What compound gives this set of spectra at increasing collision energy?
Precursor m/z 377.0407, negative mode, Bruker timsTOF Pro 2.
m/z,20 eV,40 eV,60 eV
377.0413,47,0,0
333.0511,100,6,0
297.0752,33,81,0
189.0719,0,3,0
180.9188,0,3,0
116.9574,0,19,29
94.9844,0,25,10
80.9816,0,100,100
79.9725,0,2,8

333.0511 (C13H18ClN2O2S2-) dominates at low energy and 80.9816 (C4HS-) at high energy.
Adduct: [M-H]-
Fragments: 333.0511 C13H18ClN2O2S2-; 297.0752 C13H17N2O2S2-; 116.9574 C4H2ClS-; 80.9816 C4HS-
Formula: C14H19ClN2O4S2
Smiles: O=C(O)C(C1CC1)N1CCCN(S(=O)(=O)c2ccc(Cl)s2)CC1
Name: 2-{4-[(5-chlorothiophen-2-yl)sulfonyl]-1,4-diazepan-1-yl}-2-cyclopropylacetic acid
